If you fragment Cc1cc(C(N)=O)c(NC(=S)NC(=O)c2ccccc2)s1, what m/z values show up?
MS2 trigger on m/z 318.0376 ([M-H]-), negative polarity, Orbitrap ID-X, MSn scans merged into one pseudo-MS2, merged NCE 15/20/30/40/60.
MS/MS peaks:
mz,intensity
41.9982,7
57.9754,100
120.0450,5
121.0406,16
137.0177,6
138.0019,6
145.0405,10
155.0278,12
180.0235,7
196.9844,71
284.0496,9
318.0372,13
